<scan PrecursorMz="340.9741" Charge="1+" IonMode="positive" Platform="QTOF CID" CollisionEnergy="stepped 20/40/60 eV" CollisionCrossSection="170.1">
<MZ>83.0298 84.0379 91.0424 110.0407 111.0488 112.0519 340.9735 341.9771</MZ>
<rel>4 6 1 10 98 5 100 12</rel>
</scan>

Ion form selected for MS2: [M+H]+. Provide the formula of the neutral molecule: C13H7BrF2N2O2. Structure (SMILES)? O=c1oc2cc(F)c(Br)cc2n1Cc1cncc(F)c1. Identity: 5-bromo-6-fluoro-3-[(5-fluoropyridin-3-yl)methyl]-2,3-dihydro-1,3-benzoxazol-2-one.
